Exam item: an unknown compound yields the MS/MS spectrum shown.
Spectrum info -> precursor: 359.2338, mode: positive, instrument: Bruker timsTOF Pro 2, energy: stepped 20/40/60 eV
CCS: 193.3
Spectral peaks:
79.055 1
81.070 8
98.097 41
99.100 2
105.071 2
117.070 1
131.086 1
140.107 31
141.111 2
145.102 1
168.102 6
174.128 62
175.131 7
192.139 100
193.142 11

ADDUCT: [M+H]+
FORMULA: C21H30N2O3
SMILES: CC(=O)NC(C(=O)N1CCC(c2ccccc2CO)CC1)C1CCCC1
NAME: N-(1-cyclopentyl-2-{4-[2-(hydroxymethyl)phenyl]piperidin-1-yl}-2-oxoethyl)acetamide
